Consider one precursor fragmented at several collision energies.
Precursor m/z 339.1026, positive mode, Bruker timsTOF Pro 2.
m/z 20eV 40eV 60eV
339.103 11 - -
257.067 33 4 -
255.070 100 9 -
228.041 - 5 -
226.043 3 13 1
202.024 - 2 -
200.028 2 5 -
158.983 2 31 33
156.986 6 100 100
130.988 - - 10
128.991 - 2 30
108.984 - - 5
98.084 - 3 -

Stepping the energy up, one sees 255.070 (C12H13ClFN2O+) lose its lead to 156.986 (C7H3ClFO+).
Which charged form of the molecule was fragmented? [M+H]+. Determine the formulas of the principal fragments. 255.070 C12H13ClFN2O+, 226.043 C11H10ClFNO+, 156.986 C7H3ClFO+, 128.991 C6H3ClF+. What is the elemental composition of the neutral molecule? C15H16ClFN4O2. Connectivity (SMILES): Cc1nc(CN2CCN(C(=O)c3c(F)cccc3Cl)CC2)no1.
